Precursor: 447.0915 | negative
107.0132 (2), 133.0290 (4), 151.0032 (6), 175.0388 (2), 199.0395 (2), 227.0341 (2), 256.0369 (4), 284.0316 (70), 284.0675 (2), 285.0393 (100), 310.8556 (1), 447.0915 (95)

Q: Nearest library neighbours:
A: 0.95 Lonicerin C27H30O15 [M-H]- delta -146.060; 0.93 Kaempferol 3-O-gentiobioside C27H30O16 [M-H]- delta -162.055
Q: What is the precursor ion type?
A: [M-H]-
Q: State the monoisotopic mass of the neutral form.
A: 448.1006
Q: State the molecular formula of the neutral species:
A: C21H20O11
Q: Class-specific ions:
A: 151.0032 = flavonoid A-ring RDA ion (1,3A-)
Q: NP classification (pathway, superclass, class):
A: Shikimates and Phenylpropanoids; Flavonoids; Flavones
Q: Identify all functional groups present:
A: phenol; alcohol; glycoside; benzene ring
Q: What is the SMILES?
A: O=c1cc(-c2ccc(O)c(O)c2)oc2cc(OC3OC(CO)C(O)C(O)C3O)cc(O)c12
Q: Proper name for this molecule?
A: Cynaroside
Q: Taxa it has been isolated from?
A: Cynara cardunculus, Olea europaea, Daucus carota, Sedum sarmentosum and others
Q: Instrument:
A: Orbitrap ID-X
Q: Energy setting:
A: NCE 20/45/60 merged
